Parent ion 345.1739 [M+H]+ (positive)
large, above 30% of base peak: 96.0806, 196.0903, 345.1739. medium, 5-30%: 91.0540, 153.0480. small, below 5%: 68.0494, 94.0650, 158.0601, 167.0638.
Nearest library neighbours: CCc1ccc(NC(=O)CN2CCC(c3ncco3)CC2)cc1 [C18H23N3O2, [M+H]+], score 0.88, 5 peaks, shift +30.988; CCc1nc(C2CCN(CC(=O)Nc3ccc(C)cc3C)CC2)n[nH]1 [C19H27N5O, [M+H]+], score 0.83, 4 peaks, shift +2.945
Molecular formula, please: C18H24N4OS
SMILES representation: c1(NC(=O)CN2CCC(c3nnc(C)s3)CC2)ccc(C)c(C)c1
Which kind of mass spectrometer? Orbitrap ID-X
CE: merged NCE 20/30/60
